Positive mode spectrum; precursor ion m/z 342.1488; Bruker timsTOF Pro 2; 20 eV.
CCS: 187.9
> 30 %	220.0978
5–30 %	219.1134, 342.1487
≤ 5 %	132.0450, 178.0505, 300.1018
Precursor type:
[M+H]+
What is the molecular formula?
C15H23N3O4S
Q: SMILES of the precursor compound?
CC(C)OCC(=O)Nc1ccc(C(=O)N=S(C)(=O)N(C)C)cc1
